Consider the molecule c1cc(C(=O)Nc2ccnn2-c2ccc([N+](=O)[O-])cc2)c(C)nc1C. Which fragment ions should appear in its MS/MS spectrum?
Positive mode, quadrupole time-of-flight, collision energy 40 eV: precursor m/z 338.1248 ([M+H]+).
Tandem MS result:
77.039 3.6 = C6H5+
79.055 4.8 = C6H7+
106.066 70.1 = C7H8N+
108.080 4.4 = C7H10N+
133.053 3.0
134.061 100.0 = C8H8NO+
159.080 8.1
205.073 7.2 = C9H9N4O2+
292.131 5.6 = C17H16N4O+
338.126 4.3 = C17H16N5O3+
CCS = 174.6
